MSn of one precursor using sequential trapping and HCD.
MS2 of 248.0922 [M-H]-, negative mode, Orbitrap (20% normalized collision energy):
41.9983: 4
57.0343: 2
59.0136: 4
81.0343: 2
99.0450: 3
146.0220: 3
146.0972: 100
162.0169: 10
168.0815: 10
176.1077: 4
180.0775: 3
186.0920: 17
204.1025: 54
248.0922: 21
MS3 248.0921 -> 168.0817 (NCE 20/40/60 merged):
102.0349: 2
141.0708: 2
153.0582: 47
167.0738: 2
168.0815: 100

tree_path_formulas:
C13H14NO4- -(CH4O4)-> C12H10N-
Formula: C13H15NO4
Smiles: CC1OCC(=O)N(Cc2ccccc2)C1C(=O)O
